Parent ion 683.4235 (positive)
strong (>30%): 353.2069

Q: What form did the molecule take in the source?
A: [2M+Na]+
Q: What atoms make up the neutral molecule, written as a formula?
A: C17H26N6O
Q: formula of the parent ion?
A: C34H52N12NaO2+
Q: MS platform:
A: Bruker timsTOF Pro 2
Q: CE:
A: stepped 20/40/60 eV
Q: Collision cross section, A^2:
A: 277.7
